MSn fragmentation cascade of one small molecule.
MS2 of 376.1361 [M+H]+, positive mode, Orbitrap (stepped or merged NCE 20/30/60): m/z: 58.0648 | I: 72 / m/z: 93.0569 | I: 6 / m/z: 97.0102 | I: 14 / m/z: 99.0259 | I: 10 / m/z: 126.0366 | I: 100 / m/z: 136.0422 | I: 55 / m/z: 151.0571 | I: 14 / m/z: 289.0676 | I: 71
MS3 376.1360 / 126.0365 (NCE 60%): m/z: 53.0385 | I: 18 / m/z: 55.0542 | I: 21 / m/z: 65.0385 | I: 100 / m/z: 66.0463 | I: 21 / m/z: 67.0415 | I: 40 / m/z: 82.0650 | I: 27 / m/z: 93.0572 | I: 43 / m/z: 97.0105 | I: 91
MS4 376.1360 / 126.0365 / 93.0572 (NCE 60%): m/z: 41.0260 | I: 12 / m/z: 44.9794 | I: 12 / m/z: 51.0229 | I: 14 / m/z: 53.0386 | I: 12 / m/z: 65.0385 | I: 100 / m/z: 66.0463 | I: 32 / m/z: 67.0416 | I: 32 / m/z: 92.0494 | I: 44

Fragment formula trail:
C15H26N3O4S2+, minus C9H18N2O4S gives C6H8NS+, minus HS gives C6H7N+
1. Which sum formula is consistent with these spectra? C15H25N3O4S2
2. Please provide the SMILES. S(C)(=O)(=O)NC(C)(C)C(=O)NCC(c1cccs1)N1CCOCC1
